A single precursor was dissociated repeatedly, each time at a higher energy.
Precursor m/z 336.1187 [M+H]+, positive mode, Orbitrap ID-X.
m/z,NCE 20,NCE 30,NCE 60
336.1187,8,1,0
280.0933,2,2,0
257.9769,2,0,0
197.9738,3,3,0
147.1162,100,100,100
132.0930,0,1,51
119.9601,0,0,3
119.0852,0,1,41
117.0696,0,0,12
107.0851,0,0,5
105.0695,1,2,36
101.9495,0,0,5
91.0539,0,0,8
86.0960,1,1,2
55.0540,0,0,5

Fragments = 147.1162 C11H15+, 132.0930 C10H12+, 119.0852 C9H11+, 117.0696 C9H9+
Formula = C16H21N3OS2
Smiles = CCC(=O)Nc1nnc(SCc2ccc(C(C)(C)C)cc2)s1
